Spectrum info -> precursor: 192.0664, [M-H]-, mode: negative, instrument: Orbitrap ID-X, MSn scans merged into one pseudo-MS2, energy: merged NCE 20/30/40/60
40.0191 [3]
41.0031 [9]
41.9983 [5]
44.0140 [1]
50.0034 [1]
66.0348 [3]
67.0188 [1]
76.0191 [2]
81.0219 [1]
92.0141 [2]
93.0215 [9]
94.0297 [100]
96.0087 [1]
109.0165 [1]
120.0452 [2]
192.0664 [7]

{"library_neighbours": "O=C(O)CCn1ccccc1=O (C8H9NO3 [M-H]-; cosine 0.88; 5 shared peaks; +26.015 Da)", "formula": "C10H11NO3", "rdbe": "6", "groups": "carboxylic acid; pyridine", "smiles": "O=C(O)c1ccnc(OC2CCC2)c1"}
